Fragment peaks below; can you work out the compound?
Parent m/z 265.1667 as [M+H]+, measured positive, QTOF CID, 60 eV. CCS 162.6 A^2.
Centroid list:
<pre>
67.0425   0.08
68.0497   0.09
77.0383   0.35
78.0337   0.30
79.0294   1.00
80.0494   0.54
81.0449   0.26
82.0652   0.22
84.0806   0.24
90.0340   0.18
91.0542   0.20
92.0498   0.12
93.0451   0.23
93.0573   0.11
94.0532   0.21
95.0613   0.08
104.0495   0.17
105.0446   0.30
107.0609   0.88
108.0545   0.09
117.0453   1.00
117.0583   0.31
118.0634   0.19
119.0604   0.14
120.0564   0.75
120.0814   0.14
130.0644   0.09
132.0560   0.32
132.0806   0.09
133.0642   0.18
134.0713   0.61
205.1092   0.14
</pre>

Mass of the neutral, [M+H]+ basis: 265.1667 - 1.0073 = 264.1594 Da
Only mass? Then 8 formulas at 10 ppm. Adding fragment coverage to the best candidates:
C10H21FN4O3 -1.3 ppm, 14%
C13H20N4O2 +3.0 ppm, 98%
C11H25N2O3P -3.2 ppm, 23%
C12H25ClN2O2 -3.9 ppm, 12%
Top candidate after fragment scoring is C13H20N4O2 at +3.0 ppm with RDBE 6.
MS2 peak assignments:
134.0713 C7H8N3+, loss of C6H13NO2
132.0560 C7H6N3+, loss of C6H15NO2
120.0564 C6H6N3+, loss of C7H15NO2
117.0453 C7H5N2+, loss of C6H16N2O2
105.0446 C6H5N2+, loss of C7H16N2O2
81.0449 C4H5N2+, loss of C9H16N2O2
80.0494 C5H6N+, loss of C8H15N3O2
79.0294 C4H3N2+, loss of C9H18N2O2
78.0337 C5H4N+, loss of C8H17N3O2
Putative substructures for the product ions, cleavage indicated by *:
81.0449 *c1ccc(*)nn1
80.0494 *C1CCCN(*)C1
79.0294 *c1ccc(*)nn1
Final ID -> CCNC(=O)c1ccc(N2CCCC(OC)C2)nn1 | C13H20N4O2
